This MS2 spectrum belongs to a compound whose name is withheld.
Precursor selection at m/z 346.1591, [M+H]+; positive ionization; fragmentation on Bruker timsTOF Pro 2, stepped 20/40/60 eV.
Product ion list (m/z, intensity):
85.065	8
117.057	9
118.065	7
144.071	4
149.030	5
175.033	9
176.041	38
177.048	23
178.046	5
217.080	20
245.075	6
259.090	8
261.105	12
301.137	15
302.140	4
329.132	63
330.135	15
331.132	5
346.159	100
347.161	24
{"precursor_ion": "C18H24N3O2S+", "formula": "C18H23N3O2S", "rdbe": "9", "name": "2-({1-[(oxolan-2-yl)methyl]-5-phenyl-1H-imidazol-2-yl}sulfanyl)butanamide", "smiles": "CCC(Sc1ncc(-c2ccccc2)n1CC1CCCO1)C(N)=O"}
